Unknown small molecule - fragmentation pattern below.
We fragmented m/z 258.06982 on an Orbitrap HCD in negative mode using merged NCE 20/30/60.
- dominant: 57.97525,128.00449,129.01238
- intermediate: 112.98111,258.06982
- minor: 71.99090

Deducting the [M-H]- adduct from the precursor gives 258.06982 + 1.0073 = 259.0771 Da.
Candidate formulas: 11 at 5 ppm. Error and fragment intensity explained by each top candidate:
C12H15ClFNO2 -1.7 ppm, 82%
C8H13F4N3S +1.8 ppm, 18%
C13H13N3OS -3.2 ppm, 100%
Flag: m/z 57.97525 has no C12H15ClFNO2-derived formula; C13H13N3OS gives CNS-.
Best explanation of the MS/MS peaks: C13H13N3OS (-3.2 ppm, RDBE 9).
Diagnostic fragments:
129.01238 C4H5N2OS-, loss of C9H7N
128.00449 C4H4N2OS-, loss of C9H8N
112.98111 C3HN2OS-, loss of C10H11N
71.99090 C2H2NS-, loss of C11H10N2O
57.97525 CNS-, loss of C12H12N2O
Fragment-to-structure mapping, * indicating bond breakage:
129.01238 *C1NC(=S)N(C)C1=O
128.00449 *C1NC(=S)N(C)C1=O
112.98111 *C1NC(=S)N(*)C1=O
71.99090 *C(=S)N(*)C
Spectrum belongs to Necrostatin-1 (C13H13N3OS); structure given as CN1C(=O)C(Cc2c[nH]c3ccccc23)NC1=S.
Compound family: Amino acids, peptides, and analogues
